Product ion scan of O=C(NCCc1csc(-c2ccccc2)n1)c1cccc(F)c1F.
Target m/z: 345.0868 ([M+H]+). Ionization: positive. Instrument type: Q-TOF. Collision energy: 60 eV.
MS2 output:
63.023 2
77.039 3 C6H5+
85.011 66
87.006 3
104.050 24
110.006 2 C5H4NS+
113.020 91 C6H3F2+
121.011 4
141.015 100 C7H3F2O+
175.046 3
176.052 3 C10H10NS+
188.054 17
